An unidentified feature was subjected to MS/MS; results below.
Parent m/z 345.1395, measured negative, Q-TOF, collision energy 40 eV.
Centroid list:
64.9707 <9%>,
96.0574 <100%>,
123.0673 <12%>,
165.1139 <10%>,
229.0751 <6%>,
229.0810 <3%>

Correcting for [M-H]-, the parent compound comes out at 345.1395 + 1.0073 = 346.1468 Da.
The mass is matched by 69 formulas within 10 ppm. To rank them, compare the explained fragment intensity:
C17H22N4O2S +1.2 ppm, 100%
C13H27FO7S +1.8 ppm, 98%
C14H23FN4O3S -2.1 ppm, 98%
C16H26O6S +5.1 ppm, 98%
C15H16F2N8 +0.5 ppm, 94%
Note: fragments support C17H22N4O2S best. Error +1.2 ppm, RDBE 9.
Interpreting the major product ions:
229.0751 C8H13N4O2S-, loss of C9H8
165.1139 C8H13N4-, loss of C9H8O2S
123.0673 C5H7N4-, loss of C12H14O2S
96.0574 C4H6N3-, loss of C13H15NO2S
64.9707 HO2S-, loss of C17H20N4
Assigned: N-{2-ethyl-5H,6H,7H,8H-[1,2,4]triazolo[1,5-a]pyridin-8-yl}-2,3-dihydro-1H-indene-2-sulfonamide / C17H22N4O2S / CCc1nc2n(n1)CCCC2NS(=O)(=O)C1Cc2ccccc2C1
